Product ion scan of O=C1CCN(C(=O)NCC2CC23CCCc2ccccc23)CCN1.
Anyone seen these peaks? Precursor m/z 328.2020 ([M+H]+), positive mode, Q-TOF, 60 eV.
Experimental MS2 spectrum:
```
- 70.0282 (3) C3H4NO+,
- 73.0763 (20) C3H9N2+,
- 86.0603 (100) C4H8NO+,
- 87.0564 (2) C3H7N2O+,
- 91.0547 (10) C7H7+,
- 98.0603 (12) C5H8NO+,
- 99.0553 (48) C4H7N2O+,
- 115.0543 (17) C9H7+,
- 117.0704 (30) C9H9+,
- 127.0546 (13) C10H7+,
- 128.0623 (44) C10H8+,
- 129.0701 (80) C10H9+,
- 141.0702 (11) C11H9+,
- 143.0866 (9) C11H11+,
- 154.0791 (3) C12H10+
```
CCS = 175.1
